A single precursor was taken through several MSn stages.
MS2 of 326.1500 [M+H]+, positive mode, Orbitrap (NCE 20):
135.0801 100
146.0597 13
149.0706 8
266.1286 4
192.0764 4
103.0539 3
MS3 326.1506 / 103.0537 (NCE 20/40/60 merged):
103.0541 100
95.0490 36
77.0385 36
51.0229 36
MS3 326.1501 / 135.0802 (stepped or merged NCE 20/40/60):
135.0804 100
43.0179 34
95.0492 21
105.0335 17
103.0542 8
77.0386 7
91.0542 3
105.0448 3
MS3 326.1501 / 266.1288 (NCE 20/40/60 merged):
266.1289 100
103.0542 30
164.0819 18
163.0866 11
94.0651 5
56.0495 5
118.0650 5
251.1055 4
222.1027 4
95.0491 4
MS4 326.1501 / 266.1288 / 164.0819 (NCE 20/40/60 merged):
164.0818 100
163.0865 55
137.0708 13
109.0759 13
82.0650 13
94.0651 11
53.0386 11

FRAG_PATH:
C18H20N3O3+, minus C10H13N3O3 gives C8H7+
C18H20N3O3+, minus C9H9N3O2 gives C9H11O+
C18H20N3O3+, minus C2H4O2 gives C16H16N3O+, minus C8H6 gives C8H10N3O+
Question: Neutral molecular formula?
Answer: C18H19N3O3
Question: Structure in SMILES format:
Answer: COC(C)(c1ccccc1)c1nc(-c2ccc(C)n(C)c2=O)no1
